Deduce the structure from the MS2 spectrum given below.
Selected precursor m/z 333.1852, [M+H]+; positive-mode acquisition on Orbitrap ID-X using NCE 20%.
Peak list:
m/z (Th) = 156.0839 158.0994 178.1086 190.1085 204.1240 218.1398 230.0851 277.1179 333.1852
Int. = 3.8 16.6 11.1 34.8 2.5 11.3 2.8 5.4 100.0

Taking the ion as [M+H]+, the neutral mass is 333.1852 - 1.0073 = 332.1779 Da.
A 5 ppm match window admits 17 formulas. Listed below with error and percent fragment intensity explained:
C16H24N6S -1.2 ppm, 91%
C13H22F2N6O2 +2.1 ppm, 13%
C15H28N2O4S +2.8 ppm, 23%
C13H25FN6OS -4.6 ppm, 36%
C16H24N6S explains the most fragment signal, so it is taken as the formula (-1.2 ppm, 8 rings plus double bonds).
Here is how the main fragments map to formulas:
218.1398 C11H16N5+, loss of C5H9NS
190.1085 C9H12N5+, loss of C7H13NS
178.1086 C8H12N5+, loss of C8H13NS
158.0994 C8H16NS+, loss of C8H9N5
156.0839 C8H14NS+, loss of C8H11N5
Substructures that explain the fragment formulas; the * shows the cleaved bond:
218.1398 *CCCN(CC*)c1ncnc2c1ncn2C
Compound: Cn1cnc2c(N3CCCN(C4CCSCC4)CC3)ncnc21; Formula: C16H24N6S
